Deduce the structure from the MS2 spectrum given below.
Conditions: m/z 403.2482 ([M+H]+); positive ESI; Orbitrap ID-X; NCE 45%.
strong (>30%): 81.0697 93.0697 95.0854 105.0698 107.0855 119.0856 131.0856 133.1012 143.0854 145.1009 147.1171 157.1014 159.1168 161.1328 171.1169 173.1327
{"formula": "C24H34O5", "np_class": "Terpenoids; Steroids", "smiles": "CC12CCC(O)CC1CCC1C2C(O)CC2(C)C(c3ccc(=O)oc3)CCC12O", "name": "Gamabufotalin"}
